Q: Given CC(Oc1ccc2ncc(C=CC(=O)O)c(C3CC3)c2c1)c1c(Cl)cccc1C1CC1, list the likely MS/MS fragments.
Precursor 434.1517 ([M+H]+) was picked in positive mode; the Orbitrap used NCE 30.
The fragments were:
dominant (30-100%): 256.0968 [C15H14NO3+] | intermediate (5-30%): 210.0915 [C14H12NO+], 196.0758 [C13H10NO+] | minor (0-5%): 212.1071 [C14H14NO+], 119.0852 [C9H11+]
